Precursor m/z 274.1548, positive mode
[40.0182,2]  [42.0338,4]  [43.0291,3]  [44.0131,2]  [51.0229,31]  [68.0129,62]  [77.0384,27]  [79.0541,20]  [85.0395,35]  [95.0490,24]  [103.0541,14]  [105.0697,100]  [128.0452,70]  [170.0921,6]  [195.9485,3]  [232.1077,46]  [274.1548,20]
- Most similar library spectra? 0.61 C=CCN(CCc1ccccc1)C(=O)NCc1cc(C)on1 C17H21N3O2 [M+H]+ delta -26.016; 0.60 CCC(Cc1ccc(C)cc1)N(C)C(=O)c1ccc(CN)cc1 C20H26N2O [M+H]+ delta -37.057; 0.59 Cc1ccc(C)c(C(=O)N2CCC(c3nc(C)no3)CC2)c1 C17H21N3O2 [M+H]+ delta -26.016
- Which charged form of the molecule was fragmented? [M+H]+
- Formula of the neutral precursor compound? C15H19N3O2
- Deduce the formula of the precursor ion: C15H20N3O2+
- Parent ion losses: C3H6 (propene) to 232.1077
- Hallmark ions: 77.0384 = phenyl
- Identified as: Mavacamten
- 2D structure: c1c(NC(C)c2ccccc2)[nH]c(=O)n(C(C)C)c1=O
- MS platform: Orbitrap ID-X, MSn scans merged into one pseudo-MS2
- Which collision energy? NCE 20/30/40/60 merged
